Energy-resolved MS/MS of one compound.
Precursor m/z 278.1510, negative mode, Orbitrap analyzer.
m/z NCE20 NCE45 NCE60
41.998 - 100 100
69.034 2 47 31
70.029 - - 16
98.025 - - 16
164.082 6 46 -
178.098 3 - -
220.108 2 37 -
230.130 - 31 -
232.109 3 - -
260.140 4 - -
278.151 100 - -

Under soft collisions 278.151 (C14H20N3O3-) leads; under hard collisions 41.998 (CNO-) leads.
Adduct	[M-H]-
Fragments	230.130 C13H16N3O-, 220.108 C11H14N3O2-, 164.082 C8H10N3O-, 98.025 C4H4NO2-, 70.029 C3H4NO-, 69.034 C4H5O-, 41.998 CNO-
Formula	C14H21N3O3
Smiles	OC1(CNC(=O)c2ccc(N(C)C)nc2)CCOCC1
